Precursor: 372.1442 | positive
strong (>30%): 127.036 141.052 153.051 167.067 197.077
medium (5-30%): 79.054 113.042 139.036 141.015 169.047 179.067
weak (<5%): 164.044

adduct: [M+H]+
formula: C18H23F2NO3S
smiles: O=C(NCC1(O)CCSCC1)C1(c2ccc(F)cc2F)CCOCC1
name: 4-(2,4-difluorophenyl)-N-[(4-hydroxythian-4-yl)methyl]oxane-4-carboxamide
instrument: Bruker timsTOF Pro 2
collision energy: 40 eV
ccs: 180.8
